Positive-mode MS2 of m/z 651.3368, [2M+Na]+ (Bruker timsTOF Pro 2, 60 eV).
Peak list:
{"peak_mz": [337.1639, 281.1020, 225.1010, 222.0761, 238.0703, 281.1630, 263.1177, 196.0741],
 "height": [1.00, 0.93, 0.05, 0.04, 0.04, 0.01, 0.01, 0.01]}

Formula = C17H22N4O2
Fragments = 337.1639 C17H22N4NaO2+, 281.1020 C13H14N4NaO2+
Smiles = COc1ccc2c(c1NC(=O)c1cn(C(C)(C)C)nn1)CCC2
Name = 1-tert-butyl-N-(5-methoxy-2,3-dihydro-1H-inden-4-yl)-1H-1,2,3-triazole-4-carboxamide
